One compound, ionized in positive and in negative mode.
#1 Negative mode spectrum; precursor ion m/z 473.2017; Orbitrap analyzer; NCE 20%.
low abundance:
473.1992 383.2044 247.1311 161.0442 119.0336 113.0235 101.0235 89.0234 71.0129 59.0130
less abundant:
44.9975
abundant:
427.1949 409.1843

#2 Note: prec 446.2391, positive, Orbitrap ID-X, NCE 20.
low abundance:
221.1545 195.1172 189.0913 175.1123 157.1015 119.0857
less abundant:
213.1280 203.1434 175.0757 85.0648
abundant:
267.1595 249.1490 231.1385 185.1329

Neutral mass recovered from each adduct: 428.2035 from 473.2017 as [M+HCOO]-, 428.2053 from 446.2391 as [M+NH4]+.
Q: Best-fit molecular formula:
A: C21H32O9
Q: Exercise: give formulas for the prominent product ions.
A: from the [M+HCOO]- precursor, 427.1949 C21H31O9-; 409.1843 C21H29O8-; 101.0235 C4H5O3-; 44.9975 CHO2-
Q: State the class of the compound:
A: Terpene lactones
Q: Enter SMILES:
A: O=C1OC2CC(C)=C(C(C)CCCOC3OC(CO)C(O)C(O)C3O)C(O)C2C1=C
